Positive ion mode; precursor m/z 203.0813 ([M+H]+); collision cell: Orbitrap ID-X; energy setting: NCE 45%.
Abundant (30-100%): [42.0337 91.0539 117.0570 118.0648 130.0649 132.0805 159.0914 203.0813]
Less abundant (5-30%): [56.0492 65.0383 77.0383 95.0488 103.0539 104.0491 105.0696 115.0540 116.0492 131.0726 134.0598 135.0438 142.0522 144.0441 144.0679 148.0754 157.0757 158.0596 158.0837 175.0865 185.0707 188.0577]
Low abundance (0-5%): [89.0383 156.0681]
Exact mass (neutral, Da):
202.0742
Calculated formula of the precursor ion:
C11H11N2O2+
For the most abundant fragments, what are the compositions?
185.0707 C11H9N2O+, 159.0914 C10H11N2+, 157.0757 C10H9N2+, 142.0522 C9H6N2+, 95.0488 C6H7O+
Ion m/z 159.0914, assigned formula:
C10H11N2+
Precursor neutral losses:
H2O (water) to 185.0707, CO2 (carbon dioxide) to 159.0914, CH2O2 (formic acid (or H2O + CO)) to 157.0757
Any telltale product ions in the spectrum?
77.0383 = phenyl
Q: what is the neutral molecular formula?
C11H10N2O2
double_bond_equivalents:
8
What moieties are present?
carboxylic acid; benzene ring; pyrazole
Proposed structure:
Cn1cc(-c2cccc(C(=O)O)c2)cn1
